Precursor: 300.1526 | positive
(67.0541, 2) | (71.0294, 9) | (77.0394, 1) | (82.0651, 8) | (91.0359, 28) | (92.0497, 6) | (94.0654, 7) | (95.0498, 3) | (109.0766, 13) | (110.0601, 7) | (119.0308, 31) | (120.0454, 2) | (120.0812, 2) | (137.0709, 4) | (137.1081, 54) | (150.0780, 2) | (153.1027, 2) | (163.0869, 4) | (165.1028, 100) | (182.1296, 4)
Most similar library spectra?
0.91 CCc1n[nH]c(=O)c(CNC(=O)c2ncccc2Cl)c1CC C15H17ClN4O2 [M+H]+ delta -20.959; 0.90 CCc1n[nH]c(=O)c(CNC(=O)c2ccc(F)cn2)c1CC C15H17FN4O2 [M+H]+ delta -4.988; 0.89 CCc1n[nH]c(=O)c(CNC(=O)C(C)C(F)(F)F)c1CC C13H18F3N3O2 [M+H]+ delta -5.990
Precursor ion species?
[M+H]+
Formula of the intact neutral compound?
C14H19F2N3O2
Give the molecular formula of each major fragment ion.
163.0869 C9H11N2O+, 137.0709 C7H9N2O+, 119.0308 C5H5F2O+, 110.0601 C6H8NO+, 109.0766 C6H9N2+, 91.0359 C4H5F2+, 82.0651 C5H8N+, 71.0294 C4H4F+
Detected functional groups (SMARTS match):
amide
Structure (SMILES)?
CCc1n[nH]c(=O)c(CNC(=O)C2CC2C(F)F)c1CC
Instrument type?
Bruker timsTOF Pro 2
Energy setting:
40 eV
Collision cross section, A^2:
169.9
